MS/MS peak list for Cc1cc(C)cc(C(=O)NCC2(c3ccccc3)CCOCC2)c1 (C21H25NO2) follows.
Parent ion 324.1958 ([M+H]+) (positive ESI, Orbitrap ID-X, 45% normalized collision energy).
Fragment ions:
80.0494 (3), 134.0714 (2), 161.0822 (11), 164.1182 (46), 187.0977 (100)
